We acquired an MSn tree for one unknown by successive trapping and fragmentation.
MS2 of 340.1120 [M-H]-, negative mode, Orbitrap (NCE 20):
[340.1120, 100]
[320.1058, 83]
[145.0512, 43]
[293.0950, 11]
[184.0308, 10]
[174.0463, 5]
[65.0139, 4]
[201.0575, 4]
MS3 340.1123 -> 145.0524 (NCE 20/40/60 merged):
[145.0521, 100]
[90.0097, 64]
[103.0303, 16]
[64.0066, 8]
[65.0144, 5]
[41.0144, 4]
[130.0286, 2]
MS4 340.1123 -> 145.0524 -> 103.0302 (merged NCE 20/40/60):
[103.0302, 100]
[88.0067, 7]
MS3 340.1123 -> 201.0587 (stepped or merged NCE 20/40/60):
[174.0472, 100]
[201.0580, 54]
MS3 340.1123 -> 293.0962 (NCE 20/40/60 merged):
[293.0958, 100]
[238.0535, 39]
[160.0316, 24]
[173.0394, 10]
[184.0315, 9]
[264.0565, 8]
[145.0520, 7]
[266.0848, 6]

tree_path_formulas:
C16H12F2N7- -(CH2FN)-> C15H10FN6-
- Give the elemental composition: C16H13F2N7
- What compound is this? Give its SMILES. CCc1nn(-c2cc(Nc3c(F)cccc3F)ncn2)c(N)c1C#N
